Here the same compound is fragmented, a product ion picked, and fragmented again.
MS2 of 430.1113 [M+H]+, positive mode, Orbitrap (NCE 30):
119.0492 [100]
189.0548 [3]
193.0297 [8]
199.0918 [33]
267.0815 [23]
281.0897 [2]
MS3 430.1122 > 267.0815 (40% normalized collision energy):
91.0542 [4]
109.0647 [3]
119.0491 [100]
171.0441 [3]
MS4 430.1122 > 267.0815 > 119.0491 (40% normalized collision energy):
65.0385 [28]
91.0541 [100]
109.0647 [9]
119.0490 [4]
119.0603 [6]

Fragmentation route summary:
C22H21FNO5S+ -(C5H9NO3S)-> C17H12FO2+ -(C9H5FO)-> C8H7O+
FORMULA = C22H20FNO5S
SMILES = Cc1ccc(C(O)=C2C(=O)C(=O)N(C3CCS(=O)(=O)C3)C2c2ccccc2F)cc1
